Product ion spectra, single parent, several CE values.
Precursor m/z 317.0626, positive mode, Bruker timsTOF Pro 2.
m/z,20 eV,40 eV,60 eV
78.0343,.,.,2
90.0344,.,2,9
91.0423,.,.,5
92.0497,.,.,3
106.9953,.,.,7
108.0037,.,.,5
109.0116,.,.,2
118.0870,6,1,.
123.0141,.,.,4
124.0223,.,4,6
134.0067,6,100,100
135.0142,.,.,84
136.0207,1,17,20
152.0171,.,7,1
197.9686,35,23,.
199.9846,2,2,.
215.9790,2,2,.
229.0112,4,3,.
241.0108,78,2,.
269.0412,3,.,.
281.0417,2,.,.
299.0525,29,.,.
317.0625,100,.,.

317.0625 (C12H17N2O4S2+) is most intense at low collision energy but is overtaken by 134.0067 (C7H4NS+) at high collision energy.
adduct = [M+H]+
formula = C12H16N2O4S2
smiles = CN(CC(CO)CO)S(=O)(=O)c1cnc2ccsc2c1
